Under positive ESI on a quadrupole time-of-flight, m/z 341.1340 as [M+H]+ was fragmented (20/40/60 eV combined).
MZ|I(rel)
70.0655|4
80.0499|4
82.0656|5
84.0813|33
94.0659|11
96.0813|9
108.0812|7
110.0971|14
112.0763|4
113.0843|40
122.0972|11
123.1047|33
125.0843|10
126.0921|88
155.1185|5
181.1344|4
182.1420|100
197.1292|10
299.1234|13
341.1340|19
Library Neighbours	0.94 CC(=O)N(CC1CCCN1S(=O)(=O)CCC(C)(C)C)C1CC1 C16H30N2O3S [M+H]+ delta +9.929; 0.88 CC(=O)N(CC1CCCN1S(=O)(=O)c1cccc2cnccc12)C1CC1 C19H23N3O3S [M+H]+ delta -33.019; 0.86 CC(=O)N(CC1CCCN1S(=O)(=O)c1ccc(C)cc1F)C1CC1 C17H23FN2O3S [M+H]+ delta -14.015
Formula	C16H21FN2O3S
Smiles	c1(F)ccccc1S(=O)(=O)N1CCCC1CN(C(C)=O)C1CC1
